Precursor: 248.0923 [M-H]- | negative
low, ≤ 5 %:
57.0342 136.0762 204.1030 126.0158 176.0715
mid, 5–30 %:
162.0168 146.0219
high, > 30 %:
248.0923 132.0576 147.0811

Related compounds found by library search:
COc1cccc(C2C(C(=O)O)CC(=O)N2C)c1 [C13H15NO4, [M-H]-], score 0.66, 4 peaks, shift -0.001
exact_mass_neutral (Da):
249.1001
Neutral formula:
C13H15NO4
Compound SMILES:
COc1ccc(C2C(C(=O)O)CC(=O)N2C)cc1
Instrument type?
Orbitrap ID-X
Collision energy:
20% (normalized)
